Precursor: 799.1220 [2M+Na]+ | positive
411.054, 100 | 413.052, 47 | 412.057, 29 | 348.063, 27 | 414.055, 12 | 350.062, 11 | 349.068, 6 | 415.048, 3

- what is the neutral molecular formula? C19H17ClN2O3S
- Instrument: Bruker timsTOF Pro 2
- Collision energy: stepped 20/40/60 eV
- Collision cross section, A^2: 275.0
